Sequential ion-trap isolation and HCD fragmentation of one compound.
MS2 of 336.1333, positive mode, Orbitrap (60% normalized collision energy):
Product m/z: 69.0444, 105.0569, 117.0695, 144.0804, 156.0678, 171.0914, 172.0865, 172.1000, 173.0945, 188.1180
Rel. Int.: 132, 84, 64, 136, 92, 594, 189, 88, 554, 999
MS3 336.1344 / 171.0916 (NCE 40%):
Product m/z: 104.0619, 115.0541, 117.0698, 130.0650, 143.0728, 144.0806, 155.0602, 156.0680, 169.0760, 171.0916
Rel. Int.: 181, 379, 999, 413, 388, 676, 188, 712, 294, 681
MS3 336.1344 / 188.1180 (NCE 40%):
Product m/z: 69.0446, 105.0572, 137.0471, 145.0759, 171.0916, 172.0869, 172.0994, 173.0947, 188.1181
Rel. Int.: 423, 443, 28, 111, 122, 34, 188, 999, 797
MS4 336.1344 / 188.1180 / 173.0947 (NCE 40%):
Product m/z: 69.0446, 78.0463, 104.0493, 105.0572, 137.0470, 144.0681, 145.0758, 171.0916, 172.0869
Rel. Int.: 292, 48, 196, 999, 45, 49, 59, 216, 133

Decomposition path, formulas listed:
C19H18N3O3+, minus C8H7NO3 gives C11H11N2+
C19H18N3O3+, minus C8H4O3 gives C11H14N3+, minus CH3 gives C10H11N3+
- Name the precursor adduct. [M+H]+
- Provide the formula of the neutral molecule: C19H17N3O3
- Any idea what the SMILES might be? CC(NC(=O)c1ccccc1C(=O)O)c1ccc(-n2ccnc2)cc1
